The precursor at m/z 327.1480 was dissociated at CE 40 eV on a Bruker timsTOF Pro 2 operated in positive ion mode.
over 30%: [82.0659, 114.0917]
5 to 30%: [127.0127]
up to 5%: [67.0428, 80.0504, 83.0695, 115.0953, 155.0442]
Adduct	[M+H]+
Fragments	114.0917 C6H12NO+, 82.0659 C5H8N+
Formula	C16H23ClN2O3
Rdbe	6
Groups	amide, methoxy, tertiary amine, benzene ring, pyrrolidine, aryl chloride
Smiles	COc1ccc(CCNC(=O)C2CC(OC)CN2C)c(Cl)c1
Name	(2S,4S)-N-[2-(2-chloro-4-methoxyphenyl)ethyl]-4-methoxy-1-methylpyrrolidine-2-carboxamide
